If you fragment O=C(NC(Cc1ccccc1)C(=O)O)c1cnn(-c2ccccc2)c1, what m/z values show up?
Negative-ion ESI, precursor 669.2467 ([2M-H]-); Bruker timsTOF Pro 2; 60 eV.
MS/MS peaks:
143.0613|100 C9H7N2-, 263.1189|52, 334.1197|40 C19H16N3O3-, 290.1295|24 C18H16N3O-, 186.0674|18 C10H8N3O-, 116.0504|11 C8H6N-, 147.0449|10 C9H7O2-
